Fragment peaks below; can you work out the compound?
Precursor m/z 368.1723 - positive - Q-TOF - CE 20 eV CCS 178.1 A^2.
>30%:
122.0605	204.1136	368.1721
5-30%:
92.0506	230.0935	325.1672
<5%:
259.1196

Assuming [M+H]+, what neutral mass results? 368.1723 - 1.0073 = 367.1650 Da.
Exam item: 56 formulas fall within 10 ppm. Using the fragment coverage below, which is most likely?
C16H22FN5O4 -1.5 ppm, 100%
C19H21N5O3 +1.6 ppm, 100%
C17H26N3O4P -2.9 ppm, 100%
C18H25NO7 +5.2 ppm, 100%
Equally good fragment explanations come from C19H21N5O3 and C18H25NO7. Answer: C19H21N5O3, with +1.6 ppm error and RDBE 12.
Annotated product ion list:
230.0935 C12H12N3O2+, loss of C7H10N2O
204.1136 C11H14N3O+, loss of C8H8N2O2
122.0605 C7H8NO+, loss of C12H14N4O2
92.0506 C6H6N+, loss of C13H16N4O3
Fragments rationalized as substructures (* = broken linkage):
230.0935 *C(=O)N1CCN(c2nc3ccccc3o2)CC1
204.1136 *N1CCN(c2nc3ccccc3o2)CC1
122.0605 *Cc1cccnc1OC
92.0506 *Cc1cccnc1*
Spectrum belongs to 4-(1,3-benzoxazol-2-yl)-N-[(2-methoxypyridin-3-yl)methyl]piperazine-1-carboxamide (C19H21N5O3); structure given as COc1ncccc1CNC(=O)N1CCN(c2nc3ccccc3o2)CC1.
